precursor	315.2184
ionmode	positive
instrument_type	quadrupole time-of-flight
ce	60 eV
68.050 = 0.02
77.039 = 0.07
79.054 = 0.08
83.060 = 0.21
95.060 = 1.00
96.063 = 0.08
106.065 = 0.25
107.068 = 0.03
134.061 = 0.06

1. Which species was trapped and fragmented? [M+H]+
2. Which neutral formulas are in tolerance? C18H26N4O (+1.5 ppm), C18H34S2 (+3.0 ppm), C8H27FN10S (-4.3 ppm), C13H26F4N4 (+5.6 ppm); 13 CHNOPSFCl formulas within 10 ppm
3. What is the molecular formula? C18H26N4O
4. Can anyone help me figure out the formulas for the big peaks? 106.065 C7H8N+, 95.060 C5H7N2+, 83.060 C4H7N2+
5. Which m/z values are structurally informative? 77.039 = phenyl
6. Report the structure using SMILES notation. c1ccc(NC(C)C(C)C)c(C)c1C(=O)NCc1cnn(C)c1
